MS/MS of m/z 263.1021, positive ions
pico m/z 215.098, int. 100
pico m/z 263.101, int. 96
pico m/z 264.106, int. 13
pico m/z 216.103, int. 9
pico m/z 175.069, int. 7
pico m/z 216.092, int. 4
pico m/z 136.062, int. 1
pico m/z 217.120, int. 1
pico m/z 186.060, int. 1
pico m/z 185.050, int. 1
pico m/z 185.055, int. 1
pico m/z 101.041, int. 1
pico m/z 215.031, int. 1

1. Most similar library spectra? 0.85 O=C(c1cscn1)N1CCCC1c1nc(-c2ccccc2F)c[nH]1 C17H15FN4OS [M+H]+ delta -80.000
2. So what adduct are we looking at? [M+H-H2O]+
3. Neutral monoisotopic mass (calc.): 280.1046
4. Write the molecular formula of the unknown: C14H17FN2OS
5. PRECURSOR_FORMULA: C14H16FN2S+
6. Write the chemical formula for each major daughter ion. 215.098 C13H12FN2+
7. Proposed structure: CSCC(C)(O)CNc1ccc2ccc(F)cc2n1
8. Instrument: Bruker timsTOF Pro 2
9. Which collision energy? 20 eV
10. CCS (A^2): 153.2
